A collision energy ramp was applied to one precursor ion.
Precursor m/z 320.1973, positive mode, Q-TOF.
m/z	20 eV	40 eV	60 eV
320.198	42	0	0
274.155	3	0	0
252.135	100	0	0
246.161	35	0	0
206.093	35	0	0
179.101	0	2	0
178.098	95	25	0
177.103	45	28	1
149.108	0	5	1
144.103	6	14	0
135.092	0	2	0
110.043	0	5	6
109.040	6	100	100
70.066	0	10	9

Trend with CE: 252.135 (C12H18N3O3+) dominant early, 109.040 (C5H5N2O+) dominant late.
{"adduct": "[M+H]+", "fragments": "252.135 C12H18N3O3+, 246.161 C14H20N3O+, 206.093 C10H12N3O2+, 178.098 C9H12N3O+, 177.103 C10H13N2O+, 144.103 C7H14NO2+, 109.040 C5H5N2O+", "formula": "C17H25N3O3", "smiles": "CCOC(=O)C1CCCN1C(=O)c1cc(C)n(C(C)C2CC2)n1", "name": "ethyl (2R)-1-[1-(1-cyclopropylethyl)-5-methyl-1H-pyrazole-3-carbonyl]pyrrolidine-2-carboxylate"}
